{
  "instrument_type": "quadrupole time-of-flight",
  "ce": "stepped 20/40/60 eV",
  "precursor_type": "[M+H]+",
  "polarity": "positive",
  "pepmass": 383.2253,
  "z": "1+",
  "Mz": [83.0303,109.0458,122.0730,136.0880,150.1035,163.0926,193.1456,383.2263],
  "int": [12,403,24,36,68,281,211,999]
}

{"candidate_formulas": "C22H27FN4O (+3.0 ppm), C11H27FN10O4 (-5.4 ppm), C18H38O4S2 (-8.2 ppm), C14H26F4N8 (-9.5 ppm); 50 CHNOPSFCl formulas within 10 ppm", "formula": "C22H27FN4O", "diagnostic_ions": "109.0458 = fluorobenzyl", "smiles": "Cc1ccc(N2CCCN(C(=O)C3(c4cccc(F)c4)CCCC3)CC2)nn1"}
